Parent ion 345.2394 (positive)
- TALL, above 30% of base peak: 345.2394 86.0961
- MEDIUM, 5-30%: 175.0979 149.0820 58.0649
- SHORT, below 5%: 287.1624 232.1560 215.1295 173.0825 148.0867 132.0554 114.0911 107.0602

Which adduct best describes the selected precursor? [M+H]+
State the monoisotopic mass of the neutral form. 344.2325
What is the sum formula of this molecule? C18H28N6O
Inferred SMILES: C(NC(=O)CN(CC)CC)C1CC(Nc2ncnc3cc(C)[nH]c23)C1
Common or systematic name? 2-(diethylamino)-N-{[3-({6-methyl-5H-pyrrolo[3,2-d]pyrimidin-4-yl}amino)cyclobutyl]methyl}acetamide
Instrument: Orbitrap ID-X
Energy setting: merged NCE 20/45/60
